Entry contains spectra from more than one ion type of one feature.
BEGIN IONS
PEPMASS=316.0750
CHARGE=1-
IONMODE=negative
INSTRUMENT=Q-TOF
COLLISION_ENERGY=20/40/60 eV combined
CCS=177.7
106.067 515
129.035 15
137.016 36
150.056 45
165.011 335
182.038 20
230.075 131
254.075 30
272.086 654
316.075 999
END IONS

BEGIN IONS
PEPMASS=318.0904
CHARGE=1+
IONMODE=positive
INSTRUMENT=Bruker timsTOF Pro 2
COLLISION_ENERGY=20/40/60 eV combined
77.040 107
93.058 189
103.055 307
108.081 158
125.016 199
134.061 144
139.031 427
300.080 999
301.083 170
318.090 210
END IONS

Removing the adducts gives 317.0823 from 316.0750 as [M-H]-, 317.0831 from 318.0904 as [M+H]+.
{"formula": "C17H16ClNO3", "fragments": "from the [M+H]+ precursor, 300.080 C17H15ClNO2+; 139.031 C8H8Cl+; 125.016 C7H6Cl+; 103.055 C8H7+; 93.058 C6H7N+", "smiles": "Cc1ccc(C(=O)O)cc1NC(=O)CCc1cccc(Cl)c1", "name": "3-[3-(3-chlorophenyl)propanamido]-4-methylbenzoic acid"}
